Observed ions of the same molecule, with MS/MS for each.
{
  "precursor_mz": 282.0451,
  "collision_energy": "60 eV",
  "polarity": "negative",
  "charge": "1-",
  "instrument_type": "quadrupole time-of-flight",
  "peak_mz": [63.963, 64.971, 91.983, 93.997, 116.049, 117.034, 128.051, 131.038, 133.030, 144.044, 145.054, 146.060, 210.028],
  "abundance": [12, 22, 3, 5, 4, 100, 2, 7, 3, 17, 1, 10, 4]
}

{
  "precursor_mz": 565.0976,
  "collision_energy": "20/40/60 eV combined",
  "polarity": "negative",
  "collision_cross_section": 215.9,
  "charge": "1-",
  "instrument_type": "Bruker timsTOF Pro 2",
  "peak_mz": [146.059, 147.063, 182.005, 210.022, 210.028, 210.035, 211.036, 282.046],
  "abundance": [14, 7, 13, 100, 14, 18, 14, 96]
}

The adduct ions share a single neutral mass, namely 283.0524 from 282.0451 as [M-H]-; 283.0524 from 565.0976 as [2M-H]-.
Suggest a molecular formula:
C12H13NO5S
Major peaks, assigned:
from the [M-H]- precursor, 117.034 C8H5O-, 93.997 CH4NO2S-, 91.983 CH2NO2S-, 64.971 HO2S-, 63.963 O2S-
Report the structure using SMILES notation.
CN(CCC(=O)O)S(=O)(=O)c1cccc2ccoc12
